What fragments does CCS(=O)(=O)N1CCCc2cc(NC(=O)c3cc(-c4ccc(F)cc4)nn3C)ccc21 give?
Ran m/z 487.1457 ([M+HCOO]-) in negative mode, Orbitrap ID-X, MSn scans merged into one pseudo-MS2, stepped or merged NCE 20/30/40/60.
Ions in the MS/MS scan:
strong (>30%): 93.0010 [C2H5O2S-] 63.9623 [O2S-]
medium (5-30%): 441.1406 [C22H22FN4O3S-] 347.1305
weak (<5%): 158.9914
